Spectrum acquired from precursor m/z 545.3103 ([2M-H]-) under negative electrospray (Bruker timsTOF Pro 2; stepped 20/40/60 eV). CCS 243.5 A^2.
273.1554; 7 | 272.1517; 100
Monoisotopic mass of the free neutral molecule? 273.1590. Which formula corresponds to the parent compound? C14H19N5O. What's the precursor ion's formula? C28H37N10O2-. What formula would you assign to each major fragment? 272.1517 C14H18N5O-. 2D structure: O=c1nc(NCC2CC3CCC2CC3)[nH]c2[nH]ncc12.
